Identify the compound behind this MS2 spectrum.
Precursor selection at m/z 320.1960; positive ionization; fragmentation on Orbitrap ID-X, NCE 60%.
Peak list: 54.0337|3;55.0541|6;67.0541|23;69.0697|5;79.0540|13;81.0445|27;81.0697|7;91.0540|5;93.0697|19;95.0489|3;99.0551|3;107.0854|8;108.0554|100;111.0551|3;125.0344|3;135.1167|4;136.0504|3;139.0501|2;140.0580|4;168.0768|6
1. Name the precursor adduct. [M+H]+
2. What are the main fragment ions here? 108.0554 C5H6N3+, 93.0697 C7H9+, 81.0445 C4H5N2+, 79.0540 C6H7+, 67.0541 C5H7+
3. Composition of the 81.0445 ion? C4H5N2+
4. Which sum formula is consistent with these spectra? C17H25N3O3
5. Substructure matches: ester, amide, methoxy, pyrazole
6. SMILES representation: COC(=O)C1c2cn[nH]c2CN1C(=O)CCC1CCCCCC1
